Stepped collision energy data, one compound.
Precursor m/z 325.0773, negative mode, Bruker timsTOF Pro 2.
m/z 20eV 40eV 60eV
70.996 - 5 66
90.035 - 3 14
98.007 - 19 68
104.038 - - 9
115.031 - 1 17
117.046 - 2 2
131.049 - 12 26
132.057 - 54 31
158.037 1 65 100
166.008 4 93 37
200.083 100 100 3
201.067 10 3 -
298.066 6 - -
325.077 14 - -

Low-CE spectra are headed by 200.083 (C11H10N3O-); high-CE spectra are headed by 158.037 (C8H4N3O-).
1. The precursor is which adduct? [M-H]-
2. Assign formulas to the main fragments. 200.083 C11H10N3O-; 166.008 C6H4N3OS-; 158.037 C8H4N3O-; 132.057 C7H6N3-; 131.049 C9H7O-; 115.031 C7H3N2-; 98.007 C4H4NS-; 90.035 C6H4N-
3. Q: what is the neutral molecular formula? C16H14N4O2S
4. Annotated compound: N-{3-[5-(4-methyl-1,3-thiazol-5-yl)-1,2,4-oxadiazol-3-yl]phenyl}cyclopropanecarboxamide
5. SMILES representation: Cc1ncsc1-c1nc(-c2cccc(NC(=O)C3CC3)c2)no1
